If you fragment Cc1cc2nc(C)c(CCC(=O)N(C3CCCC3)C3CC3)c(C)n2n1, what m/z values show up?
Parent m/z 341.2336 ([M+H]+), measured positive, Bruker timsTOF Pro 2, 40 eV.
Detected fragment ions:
126.1288  7, 174.1037  100, 176.0838  4, 189.1033  2, 216.1142  59, 273.1716  3, 341.2346  9
Collision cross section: 187.0
